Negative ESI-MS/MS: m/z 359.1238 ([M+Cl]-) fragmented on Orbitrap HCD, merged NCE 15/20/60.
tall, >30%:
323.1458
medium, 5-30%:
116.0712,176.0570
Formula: C13H20N6O4
Fragments: 323.1458 C13H19N6O4-; 176.0570 C7H6N5O-; 116.0712 C5H10NO2-
Class: Organic acids and derivatives > Carboxylic acids and derivatives > Amino acids, peptides, and analogues
Smiles: CC(C)C(N)C(=O)OCCOCn1cnc2c(=O)nc(N)[nH]c21
Name: Valacyclovir
